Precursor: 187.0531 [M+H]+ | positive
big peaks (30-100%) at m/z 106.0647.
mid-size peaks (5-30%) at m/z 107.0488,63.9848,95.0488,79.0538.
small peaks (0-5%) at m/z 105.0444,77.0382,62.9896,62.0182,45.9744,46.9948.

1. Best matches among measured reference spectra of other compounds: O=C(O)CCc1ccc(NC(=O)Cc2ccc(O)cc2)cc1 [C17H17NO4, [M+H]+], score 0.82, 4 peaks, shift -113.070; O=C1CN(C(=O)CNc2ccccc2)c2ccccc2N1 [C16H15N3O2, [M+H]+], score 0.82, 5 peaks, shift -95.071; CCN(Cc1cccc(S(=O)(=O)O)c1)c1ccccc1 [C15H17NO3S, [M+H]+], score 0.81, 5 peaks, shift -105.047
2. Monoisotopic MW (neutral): 186.0463
3. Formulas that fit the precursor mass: C6H12ClFO3 (-0.4 ppm), C5H12FO4P (+0.5 ppm), C7H10N2O2S (-2.6 ppm), C4H8F2N2O4 (+3.3 ppm), C5H4F2N6 (-3.9 ppm)
4. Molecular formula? C7H10N2O2S
5. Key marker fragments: 77.0382 = phenyl
6. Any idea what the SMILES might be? NCc1ccc(S(N)(=O)=O)cc1
7. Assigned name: mafenide
8. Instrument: Orbitrap ID-X
9. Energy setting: 60% (normalized)
